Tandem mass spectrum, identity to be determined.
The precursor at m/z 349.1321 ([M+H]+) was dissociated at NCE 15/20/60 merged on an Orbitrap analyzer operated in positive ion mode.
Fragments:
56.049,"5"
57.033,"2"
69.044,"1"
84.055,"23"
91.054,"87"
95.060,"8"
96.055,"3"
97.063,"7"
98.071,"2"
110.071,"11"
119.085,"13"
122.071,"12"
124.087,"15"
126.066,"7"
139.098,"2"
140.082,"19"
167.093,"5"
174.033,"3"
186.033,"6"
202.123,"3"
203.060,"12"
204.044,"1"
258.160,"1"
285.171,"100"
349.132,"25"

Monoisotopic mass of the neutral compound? 348.1256. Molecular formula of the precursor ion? C16H21N4O3S+. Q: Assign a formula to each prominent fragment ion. 203.060 C6H11N4O2S+; 186.033 C6H8N3O2S+; 174.033 C5H8N3O2S+; 119.085 C9H11+; 91.054 C7H7+; 84.055 C3H6N3+; 56.049 C3H6N+. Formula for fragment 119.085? C9H11+. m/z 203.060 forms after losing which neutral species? C10H10O. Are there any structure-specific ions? 91.054 = benzyl/tropylium. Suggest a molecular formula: C16H20N4O3S. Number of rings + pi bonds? 9. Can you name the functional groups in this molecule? amide; benzene ring. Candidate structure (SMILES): CCC(C(=O)N1CC(S(=O)(=O)c2nncn2C)C1)c1ccccc1.
